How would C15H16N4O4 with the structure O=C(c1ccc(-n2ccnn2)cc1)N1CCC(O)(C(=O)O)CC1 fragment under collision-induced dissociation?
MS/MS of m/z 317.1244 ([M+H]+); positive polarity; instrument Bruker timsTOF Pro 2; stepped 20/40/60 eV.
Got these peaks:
75.024 → 28 (C6H3+)
89.039 → 109 (C7H5+)
104.026 → 67
116.050 → 169 (C8H6N+)
144.046 → 667 (C9H6NO+)
172.052 → 76 (C9H6N3O+)
201.078 → 57 (C10H9N4O+)
271.120 → 754 (C14H15N4O2+)
317.126 → 999 (C15H17N4O4+)
